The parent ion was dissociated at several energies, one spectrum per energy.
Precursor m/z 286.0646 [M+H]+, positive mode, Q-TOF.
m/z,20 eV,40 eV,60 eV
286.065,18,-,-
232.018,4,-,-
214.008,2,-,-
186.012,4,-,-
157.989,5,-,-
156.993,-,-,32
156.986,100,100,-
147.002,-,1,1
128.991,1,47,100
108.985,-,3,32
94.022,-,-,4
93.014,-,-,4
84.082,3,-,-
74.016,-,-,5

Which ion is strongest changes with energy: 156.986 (C7H3ClFO+) at the low end, 128.991 (C6H3ClF+) at the high end.
- Product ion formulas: 156.986 C7H3ClFO+, 128.991 C6H3ClF+
- What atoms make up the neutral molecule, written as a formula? C13H13ClFNO3
- Report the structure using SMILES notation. O=C(O)CN(CC1CC1)C(=O)c1ccc(F)c(Cl)c1
